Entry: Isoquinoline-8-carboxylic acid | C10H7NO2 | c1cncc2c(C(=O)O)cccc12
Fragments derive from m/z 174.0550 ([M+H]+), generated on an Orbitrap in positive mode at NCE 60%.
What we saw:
mz;I(rel);label
77.0383;5;C6H5+
91.0539;3;
95.0489;20;
101.0383;3;
102.0461;4;
103.0539;40;
119.0489;4;
128.0492;100;C9H6N+
129.0571;12;C9H7N+
130.0649;40;C9H8N+
146.0599;13;C9H8NO+
156.0441;11;C10H6NO+
174.0551;9;C10H8NO2+
